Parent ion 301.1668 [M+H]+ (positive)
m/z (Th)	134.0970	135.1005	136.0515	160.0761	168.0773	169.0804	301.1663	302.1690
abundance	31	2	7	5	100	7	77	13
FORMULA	C16H20N4O2
PRECURSOR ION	C16H21N4O2+
SMILES	C(COC)n1cc(NC(=O)N2CCc3ccccc3C2)cn1
NAME	N-[1-(2-methoxyethyl)-1H-pyrazol-4-yl]-1,2,3,4-tetrahydroisoquinoline-2-carboxamide
INSTRUMENT	Bruker timsTOF Pro 2
COLLISION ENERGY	20 eV
CCS	178.6
